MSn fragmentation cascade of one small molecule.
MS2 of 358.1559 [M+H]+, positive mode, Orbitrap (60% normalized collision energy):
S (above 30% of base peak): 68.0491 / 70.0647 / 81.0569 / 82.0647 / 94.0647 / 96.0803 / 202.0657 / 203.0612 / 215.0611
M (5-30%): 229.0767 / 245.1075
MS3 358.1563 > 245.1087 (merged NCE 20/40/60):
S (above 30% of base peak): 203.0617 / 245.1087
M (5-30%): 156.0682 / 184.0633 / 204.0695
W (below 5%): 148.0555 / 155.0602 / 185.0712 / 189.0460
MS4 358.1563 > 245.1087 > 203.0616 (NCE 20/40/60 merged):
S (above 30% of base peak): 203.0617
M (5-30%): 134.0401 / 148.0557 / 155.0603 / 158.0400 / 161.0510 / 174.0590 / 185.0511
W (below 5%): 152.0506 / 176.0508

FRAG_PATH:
C19H21FN3O3+ -(C5H7NO2)-> C14H14FN2O+ -(C3H6)-> C11H8FN2O+
What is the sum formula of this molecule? C19H20FN3O3. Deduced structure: CN1CC2CC1CN2c1cc2c(cc1F)c(=O)c(C(=O)O)cn2C1CC1. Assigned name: Danofloxacin.
